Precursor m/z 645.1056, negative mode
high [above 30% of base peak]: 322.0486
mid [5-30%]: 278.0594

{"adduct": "[2M-H]-", "neutral_mass": "323.0561", "formula": "C15H14ClNO5", "smiles": "C1=C(C(=O)N2CCOCC2C(=O)O)COc2ccc(Cl)cc21", "instrument": "Bruker timsTOF Pro 2", "collision_energy": "20 eV", "ccs": "229.5"}
